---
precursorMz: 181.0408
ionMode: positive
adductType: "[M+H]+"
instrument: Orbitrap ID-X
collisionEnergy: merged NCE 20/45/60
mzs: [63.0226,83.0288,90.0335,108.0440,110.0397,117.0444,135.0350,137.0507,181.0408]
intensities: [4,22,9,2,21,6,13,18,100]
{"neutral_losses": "CO2 (carbon dioxide) to 137.0507, CH2O2 (formic acid (or H2O + CO)) to 135.0350", "formula": "C8H5FN2O2", "smiles": "O=C(O)c1cc2nc[nH]c2cc1F", "name": "5-fluoro-1H-1,3-benzodiazole-6-carboxylic acid"}
